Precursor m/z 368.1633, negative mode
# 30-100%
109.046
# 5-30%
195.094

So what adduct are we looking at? [M+HCOO]-. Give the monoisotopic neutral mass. 323.1645. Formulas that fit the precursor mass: C16H22FN3O3 (+1.8 ppm), C14H27FNO4P (-3.3 ppm), C15H27ClFNO3 (-3.9 ppm); 27 CHNOPSFCl formulas within 10 ppm. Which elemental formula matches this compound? C16H22FN3O3. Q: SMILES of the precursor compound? O=C(Cc1ccc(F)cc1)NCCNC(=O)NCC1CCCO1. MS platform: Bruker timsTOF Pro 2. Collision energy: 40 eV. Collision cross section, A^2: 189.1.
